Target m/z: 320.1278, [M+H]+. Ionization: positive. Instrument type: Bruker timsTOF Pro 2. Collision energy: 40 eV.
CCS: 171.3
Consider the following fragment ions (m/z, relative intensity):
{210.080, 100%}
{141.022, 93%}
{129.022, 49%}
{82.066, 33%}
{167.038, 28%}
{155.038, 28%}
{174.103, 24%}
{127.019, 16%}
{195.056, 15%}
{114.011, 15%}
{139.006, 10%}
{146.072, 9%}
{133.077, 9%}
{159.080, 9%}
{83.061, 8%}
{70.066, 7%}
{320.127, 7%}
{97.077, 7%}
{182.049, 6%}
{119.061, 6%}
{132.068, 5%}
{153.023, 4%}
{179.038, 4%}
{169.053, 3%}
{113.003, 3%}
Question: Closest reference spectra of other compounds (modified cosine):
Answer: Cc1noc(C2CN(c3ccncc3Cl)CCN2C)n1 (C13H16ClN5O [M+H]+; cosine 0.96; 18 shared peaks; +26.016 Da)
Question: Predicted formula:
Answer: C15H18ClN5O
Question: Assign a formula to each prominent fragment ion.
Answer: 210.080 C10H13ClN3+; 174.103 C10H12N3+; 167.038 C8H8ClN2+; 155.038 C7H8ClN2+; 141.022 C6H6ClN2+; 129.022 C5H6ClN2+; 114.011 C5H5ClN+; 82.066 C5H8N+
Question: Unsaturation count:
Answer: 9
Question: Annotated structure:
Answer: CN1CCN(c2ccncc2Cl)CC1c1nc(C2CC2)no1
